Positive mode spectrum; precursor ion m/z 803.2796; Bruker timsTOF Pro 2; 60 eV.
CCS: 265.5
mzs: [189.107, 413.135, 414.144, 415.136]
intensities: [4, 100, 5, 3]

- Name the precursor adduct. [2M+Na]+
- State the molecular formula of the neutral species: C19H23ClN4O3
